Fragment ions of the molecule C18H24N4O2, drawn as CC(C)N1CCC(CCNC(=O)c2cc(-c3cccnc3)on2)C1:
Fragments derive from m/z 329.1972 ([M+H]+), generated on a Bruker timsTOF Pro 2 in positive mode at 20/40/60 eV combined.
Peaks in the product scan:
strong (>30%): 329.198 [C18H25N4O2+]
medium (5-30%): 98.097 [C6H12N+] 106.029 141.103 [C7H13N2O+] 147.056 [C8H7N2O+] 173.035 [C9H5N2O2+] 183.150 [C10H19N2O+] 270.125 [C15H16N3O2+] 287.151 [C15H19N4O2+]
weak (<5%): 78.034 [C5H4N+] 96.081 [C6H10N+]
